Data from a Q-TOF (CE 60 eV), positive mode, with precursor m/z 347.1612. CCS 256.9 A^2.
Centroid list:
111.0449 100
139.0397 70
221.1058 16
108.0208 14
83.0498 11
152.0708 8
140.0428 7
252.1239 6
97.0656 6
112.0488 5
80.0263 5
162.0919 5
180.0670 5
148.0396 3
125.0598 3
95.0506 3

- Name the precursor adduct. [M+H]+
- What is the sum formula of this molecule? C18H22N2O5
- Which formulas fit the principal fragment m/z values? 252.1239 C13H18NO4+; 152.0708 C8H10NO2+; 139.0397 C7H7O3+; 111.0449 C6H7O2+; 108.0208 C6H4O2+; 97.0656 C6H9O+; 83.0498 C5H7O+; 80.0263 C5H4O+
- Write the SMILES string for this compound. COCc1ccc(C(=O)N2CC(OC)CC2COc2cccnc2)o1
